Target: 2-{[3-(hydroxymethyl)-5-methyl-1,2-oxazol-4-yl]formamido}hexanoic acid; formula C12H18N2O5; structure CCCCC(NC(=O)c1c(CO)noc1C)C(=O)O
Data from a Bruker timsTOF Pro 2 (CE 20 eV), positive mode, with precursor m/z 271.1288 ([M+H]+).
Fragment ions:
# m/z (Th)	Intensity	annotation
271.1290	3	C12H19N2O5+
253.1187	8	C12H17N2O4+
225.1241	32	C11H17N2O3+
207.1141	6	C11H15N2O2+
140.0350	87	C6H6NO3+
132.1024	43	C6H14NO2+
110.0244	7	C5H4NO2+
86.0975	100	C5H12N+
CCS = 162.5
